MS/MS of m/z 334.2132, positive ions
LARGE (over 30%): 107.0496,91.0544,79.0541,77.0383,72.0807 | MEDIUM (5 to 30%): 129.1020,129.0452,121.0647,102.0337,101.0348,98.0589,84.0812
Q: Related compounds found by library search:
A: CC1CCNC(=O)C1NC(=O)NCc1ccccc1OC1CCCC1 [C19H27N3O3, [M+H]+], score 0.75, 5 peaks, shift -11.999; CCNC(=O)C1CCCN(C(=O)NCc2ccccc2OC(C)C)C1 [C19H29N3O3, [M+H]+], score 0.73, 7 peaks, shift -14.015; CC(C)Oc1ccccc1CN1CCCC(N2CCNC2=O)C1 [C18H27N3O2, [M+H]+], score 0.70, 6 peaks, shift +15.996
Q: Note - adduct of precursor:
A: [M+H]+
Q: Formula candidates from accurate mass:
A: C18H27N3O3 (+2.0 ppm), C16H32NO4P (-2.9 ppm), C18H30ClF2N (+7.3 ppm), C13H25F2N7O (-8.8 ppm); 17 CHNOPSFCl formulas within 10 ppm
Q: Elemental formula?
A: C18H27N3O3
Q: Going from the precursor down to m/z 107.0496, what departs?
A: C11H21N3O2
Q: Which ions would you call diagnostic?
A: 91.0544 = benzyl/tropylium; 77.0383 = phenyl
Q: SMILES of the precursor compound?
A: CC(C)COc1ccccc1CNC(=O)NCC(=O)N1CCCC1
Q: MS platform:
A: Bruker timsTOF Pro 2
Q: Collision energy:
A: 60 eV
Q: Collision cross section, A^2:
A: 182.7
